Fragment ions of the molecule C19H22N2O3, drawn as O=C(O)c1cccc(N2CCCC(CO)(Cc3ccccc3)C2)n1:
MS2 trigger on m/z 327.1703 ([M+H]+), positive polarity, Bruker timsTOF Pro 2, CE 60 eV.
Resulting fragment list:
78.034 <10> 80.050 <20> 81.058 <21> 91.055 <100> 93.045 <7>
94.029 <9> 94.066 <17> 96.081 <17> 103.055 <8> 105.045 <15>
105.071 <15> 115.055 <17> 117.071 <27> 119.061 <15> 121.076 <26>
128.063 <22> 129.070 <34> 157.077 <11> 171.092 <24> 172.101 <15>
Ion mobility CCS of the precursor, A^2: 172.5
